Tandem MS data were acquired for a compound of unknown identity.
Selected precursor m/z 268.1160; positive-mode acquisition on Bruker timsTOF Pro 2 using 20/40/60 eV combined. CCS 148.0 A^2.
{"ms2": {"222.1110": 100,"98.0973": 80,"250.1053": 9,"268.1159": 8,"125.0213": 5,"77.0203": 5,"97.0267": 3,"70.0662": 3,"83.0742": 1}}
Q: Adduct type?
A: [M+H]+
Q: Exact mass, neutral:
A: 267.1082
Q: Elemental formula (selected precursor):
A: C11H17F3NO3+
Q: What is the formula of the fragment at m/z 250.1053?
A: C11H15F3NO2+
Q: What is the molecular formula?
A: C11H16F3NO3
Q: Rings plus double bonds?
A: 3
Q: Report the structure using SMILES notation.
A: CC1(C(=O)O)CCCN(C(=O)CCC(F)(F)F)C1
